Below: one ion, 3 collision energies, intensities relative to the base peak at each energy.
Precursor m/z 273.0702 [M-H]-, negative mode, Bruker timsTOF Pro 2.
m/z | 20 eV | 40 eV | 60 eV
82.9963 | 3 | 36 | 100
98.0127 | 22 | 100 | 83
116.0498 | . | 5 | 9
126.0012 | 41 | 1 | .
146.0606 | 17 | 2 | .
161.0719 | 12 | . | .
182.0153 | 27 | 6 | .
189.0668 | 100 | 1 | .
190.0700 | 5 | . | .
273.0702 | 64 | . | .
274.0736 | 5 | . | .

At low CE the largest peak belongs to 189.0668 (C10H9N2O2-); by high CE, 82.9963 (C4H3S-) is largest.
1. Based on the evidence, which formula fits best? C14H14N2O2S
2. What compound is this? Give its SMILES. c1ccccc1CC(NC(=O)c1cccs1)C(N)=O
3. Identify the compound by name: 3-phenyl-2-[(thiophen-2-yl)formamido]propanamide
